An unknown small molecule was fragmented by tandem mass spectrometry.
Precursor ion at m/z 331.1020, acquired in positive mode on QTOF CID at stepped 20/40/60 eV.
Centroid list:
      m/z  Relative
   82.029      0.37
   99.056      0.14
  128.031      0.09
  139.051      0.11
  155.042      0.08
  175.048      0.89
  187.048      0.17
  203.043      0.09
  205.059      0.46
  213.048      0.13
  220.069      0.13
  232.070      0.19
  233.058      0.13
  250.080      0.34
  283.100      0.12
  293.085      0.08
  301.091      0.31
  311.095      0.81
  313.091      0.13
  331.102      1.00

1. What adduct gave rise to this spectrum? [M+H]+
2. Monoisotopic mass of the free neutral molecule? 330.0940
3. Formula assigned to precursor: C13H14F3N4O3+
4. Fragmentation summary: 311.095 C13H13F2N4O3+; 205.059 C8H8F3N2O+; 175.048 C7H6F3N2+
5. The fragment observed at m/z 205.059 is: C8H8F3N2O+
6. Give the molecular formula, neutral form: C13H13F3N4O3
7. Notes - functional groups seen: amide; pyrazole; trifluoromethyl
8. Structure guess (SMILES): O=C(Cn1nc(C(F)(F)F)c2c1CCOC2)NCc1cocn1
